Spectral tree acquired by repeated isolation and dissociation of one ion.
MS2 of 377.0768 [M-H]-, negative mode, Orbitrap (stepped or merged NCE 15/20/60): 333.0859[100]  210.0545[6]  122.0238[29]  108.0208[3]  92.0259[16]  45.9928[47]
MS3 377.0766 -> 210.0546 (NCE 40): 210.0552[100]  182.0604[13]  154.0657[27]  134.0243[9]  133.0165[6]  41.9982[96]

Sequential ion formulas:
C20H13N2O6- -(C7H5NO4)-> C13H8NO2-
1. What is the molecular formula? C20H14N2O6
2. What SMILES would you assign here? O=C(Nc1ccc(Oc2ccccc2)cc1)c1cccc([N+](=O)[O-])c1C(=O)O
